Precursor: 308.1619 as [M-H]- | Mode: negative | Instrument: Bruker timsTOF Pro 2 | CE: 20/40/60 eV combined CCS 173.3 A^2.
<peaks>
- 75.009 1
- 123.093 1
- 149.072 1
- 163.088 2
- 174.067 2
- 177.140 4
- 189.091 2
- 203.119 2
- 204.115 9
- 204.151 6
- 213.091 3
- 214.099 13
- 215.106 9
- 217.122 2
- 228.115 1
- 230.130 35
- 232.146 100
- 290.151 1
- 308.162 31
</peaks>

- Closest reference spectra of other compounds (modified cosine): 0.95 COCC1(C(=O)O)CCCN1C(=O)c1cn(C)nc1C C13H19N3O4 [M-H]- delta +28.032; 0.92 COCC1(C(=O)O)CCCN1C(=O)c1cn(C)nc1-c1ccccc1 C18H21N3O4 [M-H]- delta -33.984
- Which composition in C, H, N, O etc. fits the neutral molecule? C15H23N3O4
- For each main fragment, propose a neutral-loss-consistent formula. 232.146 C13H18N3O-, 230.130 C13H16N3O-, 214.099 C12H12N3O-
- Putative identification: 2-(methoxymethyl)-1-[1-methyl-3-(propan-2-yl)-1H-pyrazole-4-carbonyl]pyrrolidine-2-carboxylic acid
- Please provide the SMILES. COCC1(C(=O)O)CCCN1C(=O)c1cn(C)nc1C(C)C
